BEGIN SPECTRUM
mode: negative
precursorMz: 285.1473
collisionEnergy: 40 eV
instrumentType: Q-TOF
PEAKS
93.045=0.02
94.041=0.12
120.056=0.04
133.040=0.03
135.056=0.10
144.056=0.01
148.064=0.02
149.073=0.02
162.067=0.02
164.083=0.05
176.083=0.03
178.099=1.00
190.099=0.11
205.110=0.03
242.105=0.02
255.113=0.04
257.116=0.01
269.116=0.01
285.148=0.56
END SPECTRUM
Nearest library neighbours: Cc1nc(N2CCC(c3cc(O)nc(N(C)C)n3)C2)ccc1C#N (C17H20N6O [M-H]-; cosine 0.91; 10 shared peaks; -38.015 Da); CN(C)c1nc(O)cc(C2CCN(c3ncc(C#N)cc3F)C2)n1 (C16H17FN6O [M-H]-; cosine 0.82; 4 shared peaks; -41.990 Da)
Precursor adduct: [M-H]-
What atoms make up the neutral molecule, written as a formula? C14H18N6O
Annotated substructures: pyrrolidine, pyrimidine
Structure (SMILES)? CN(C)c1nc(O)cc(C2CCN(c3cnccn3)C2)n1
Record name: 2-(dimethylamino)-6-[1-(pyrazin-2-yl)pyrrolidin-3-yl]pyrimidin-4-ol
